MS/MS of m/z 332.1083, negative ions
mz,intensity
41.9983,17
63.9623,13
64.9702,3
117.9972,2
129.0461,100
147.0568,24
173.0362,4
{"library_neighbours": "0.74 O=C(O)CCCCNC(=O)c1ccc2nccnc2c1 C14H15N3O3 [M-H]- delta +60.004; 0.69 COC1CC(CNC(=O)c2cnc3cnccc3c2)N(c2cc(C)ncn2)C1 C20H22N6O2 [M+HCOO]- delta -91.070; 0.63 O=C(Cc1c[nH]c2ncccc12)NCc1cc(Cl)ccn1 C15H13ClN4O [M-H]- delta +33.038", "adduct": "[M-H]-", "formula": "C16H19N3O3S", "smiles": "O=S1(=O)CCC(NC(=O)c2ccnc3ccncc23)CC1(C)C", "instrument": "Orbitrap ID-X", "collision_energy": "60% (normalized)"}
